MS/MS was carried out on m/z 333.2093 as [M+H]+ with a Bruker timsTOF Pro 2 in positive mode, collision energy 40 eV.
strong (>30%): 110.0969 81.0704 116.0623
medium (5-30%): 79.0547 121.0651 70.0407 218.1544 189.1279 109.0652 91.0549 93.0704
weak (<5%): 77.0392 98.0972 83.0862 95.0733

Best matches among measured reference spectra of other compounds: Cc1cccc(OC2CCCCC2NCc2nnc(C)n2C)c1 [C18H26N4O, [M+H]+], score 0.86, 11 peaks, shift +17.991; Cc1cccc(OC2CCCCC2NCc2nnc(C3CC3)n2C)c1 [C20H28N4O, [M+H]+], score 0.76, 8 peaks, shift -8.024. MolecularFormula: C18H25FN4O. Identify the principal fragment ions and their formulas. 121.0651 C8H9O+; 116.0623 C4H7FN3+; 110.0969 C7H12N+; 81.0704 C6H9+; 79.0547 C6H7+. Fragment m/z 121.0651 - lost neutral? C10H17FN4. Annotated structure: Cc1cccc(OC2CCCCC2NCc2ncnn2CCF)c1.
